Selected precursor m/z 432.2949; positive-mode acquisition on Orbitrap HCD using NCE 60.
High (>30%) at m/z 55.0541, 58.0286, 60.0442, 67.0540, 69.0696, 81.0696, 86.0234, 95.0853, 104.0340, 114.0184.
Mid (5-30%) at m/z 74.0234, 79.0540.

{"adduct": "[M+H]+", "formula": "C22H41NO7", "fragments": "104.0340 C3H6NO3+, 67.0540 C5H7+, 60.0442 C2H6NO+", "class": "Fatty acids and conjugates", "groups": "carboxylic acid, ester, alcohol, primary amine", "name": "Fumifungin", "smiles": "CCCCCCC(O)CCCCCCC=CC(O)C(OC(C)=O)C(O)C(N)C(=O)O"}
